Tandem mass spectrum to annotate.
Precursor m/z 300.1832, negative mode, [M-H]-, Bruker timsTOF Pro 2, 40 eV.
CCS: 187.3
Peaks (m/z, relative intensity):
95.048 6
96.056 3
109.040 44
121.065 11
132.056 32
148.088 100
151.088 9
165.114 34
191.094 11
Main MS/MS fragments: 191.094 C9H11N4O-; 165.114 C8H13N4-; 148.088 C8H10N3-; 132.056 C7H6N3-; 109.040 C5H5N2O-. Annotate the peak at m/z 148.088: C8H10N3-. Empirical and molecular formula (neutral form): C16H23N5O. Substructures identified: amide; piperidine. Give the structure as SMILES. Cc1nc(C2CCCCN2C(=O)c2cccn2C(C)C)n[nH]1.
